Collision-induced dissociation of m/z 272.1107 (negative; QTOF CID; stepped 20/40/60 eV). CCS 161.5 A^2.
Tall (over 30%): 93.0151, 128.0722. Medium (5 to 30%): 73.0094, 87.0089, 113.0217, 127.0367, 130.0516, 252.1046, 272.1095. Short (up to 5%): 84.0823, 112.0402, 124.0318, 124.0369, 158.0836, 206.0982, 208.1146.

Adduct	[M-H]-
Neutral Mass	273.1176
Candidate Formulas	C13H17F2NO3 (+1.2 ppm), C9H16FN7S (+2.9 ppm), C8H18ClF2N5O (+4.3 ppm), C11H14F3N5 (-7.9 ppm); 20 CHNOPSFCl formulas within 10 ppm
Formula	C13H17F2NO3
Smiles	CCN(Cc1c(F)cccc1F)CC(C)(O)C(=O)O
